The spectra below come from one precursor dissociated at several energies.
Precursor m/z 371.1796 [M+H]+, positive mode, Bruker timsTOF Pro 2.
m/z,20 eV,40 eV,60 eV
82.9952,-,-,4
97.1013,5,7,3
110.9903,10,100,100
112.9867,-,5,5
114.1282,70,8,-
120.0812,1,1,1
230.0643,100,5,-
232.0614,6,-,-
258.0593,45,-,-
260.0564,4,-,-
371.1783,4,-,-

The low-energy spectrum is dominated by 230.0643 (C13H12NOS+), the high-energy spectrum by 110.9903 (C5H3OS+).
What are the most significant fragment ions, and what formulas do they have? 258.0593 C14H12NO2S+; 230.0643 C13H12NOS+; 114.1282 C7H16N+; 110.9903 C5H3OS+. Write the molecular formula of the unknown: C21H26N2O2S. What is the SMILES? O=C(NC(Cc1ccccc1)C(=O)NCC1CCCCC1)c1cccs1.
